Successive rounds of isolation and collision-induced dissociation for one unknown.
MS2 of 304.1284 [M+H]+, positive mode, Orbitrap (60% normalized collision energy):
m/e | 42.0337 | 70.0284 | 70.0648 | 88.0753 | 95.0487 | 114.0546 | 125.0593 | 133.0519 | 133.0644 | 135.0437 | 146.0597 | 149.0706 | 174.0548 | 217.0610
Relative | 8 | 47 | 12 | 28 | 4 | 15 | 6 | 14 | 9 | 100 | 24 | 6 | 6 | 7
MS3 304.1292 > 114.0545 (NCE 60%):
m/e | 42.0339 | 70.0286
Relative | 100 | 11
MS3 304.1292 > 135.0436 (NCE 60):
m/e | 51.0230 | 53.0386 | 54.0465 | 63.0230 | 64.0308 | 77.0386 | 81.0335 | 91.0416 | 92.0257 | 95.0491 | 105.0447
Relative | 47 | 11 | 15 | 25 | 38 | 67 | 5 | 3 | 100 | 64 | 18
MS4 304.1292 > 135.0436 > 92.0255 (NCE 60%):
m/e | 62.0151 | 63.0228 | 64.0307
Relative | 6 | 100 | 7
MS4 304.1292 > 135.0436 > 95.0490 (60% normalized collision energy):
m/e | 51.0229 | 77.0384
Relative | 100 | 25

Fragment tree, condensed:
C15H18N3O4+ -(C10H10N2O2)-> C5H8NO2+
1. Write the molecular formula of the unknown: C15H17N3O4
2. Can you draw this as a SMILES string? c1(-c2nnc(CC(=O)N3CCOCC3)o2)ccc(OC)cc1
3. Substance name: 2-[5-(4-METHOXYPHENYL)-1,3,4-OXADIAZOL-2-YL]-1-(MORPHOLIN-4-YL)ETHAN-1-ONE
